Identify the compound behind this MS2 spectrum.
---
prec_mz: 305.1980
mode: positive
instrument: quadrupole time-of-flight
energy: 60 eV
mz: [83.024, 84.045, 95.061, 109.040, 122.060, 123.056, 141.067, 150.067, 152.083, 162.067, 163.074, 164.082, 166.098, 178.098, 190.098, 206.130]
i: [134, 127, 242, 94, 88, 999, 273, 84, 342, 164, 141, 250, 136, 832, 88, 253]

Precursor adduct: [M+H]+
Neutral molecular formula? C16H24N4O2
Please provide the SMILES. COc1cc(C)nc(N2CCCC(C(=O)NCC3CC3)C2)n1
